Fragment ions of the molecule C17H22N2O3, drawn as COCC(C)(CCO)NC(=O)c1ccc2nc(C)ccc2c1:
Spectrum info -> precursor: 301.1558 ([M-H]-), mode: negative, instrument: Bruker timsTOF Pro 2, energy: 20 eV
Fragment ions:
(269.132, 1000) <C16H17N2O2-> | (301.156, 451) <C17H21N2O3-> | (142.067, 138) <C10H8N-> | (266.092, 109)
CCS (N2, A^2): 179.4
